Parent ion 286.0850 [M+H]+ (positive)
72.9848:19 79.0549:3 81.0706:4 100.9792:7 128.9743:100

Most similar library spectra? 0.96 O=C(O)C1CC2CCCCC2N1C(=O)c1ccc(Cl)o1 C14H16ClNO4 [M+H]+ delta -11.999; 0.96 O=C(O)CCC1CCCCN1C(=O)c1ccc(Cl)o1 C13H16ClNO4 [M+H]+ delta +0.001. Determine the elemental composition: C13H16ClNO4. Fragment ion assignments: 128.9743 C5H2ClO2+; 100.9792 C4H2ClO+; 81.0706 C6H9+; 72.9848 C3H2Cl+. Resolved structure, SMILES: C1CCCC(NC(=O)c2ccc(Cl)o2)(C(=O)OC)C1. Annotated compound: methyl 1-(5-chlorofuran-2-amido)cyclohexane-1-carboxylate. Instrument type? Bruker timsTOF Pro 2. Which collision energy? 60 eV.
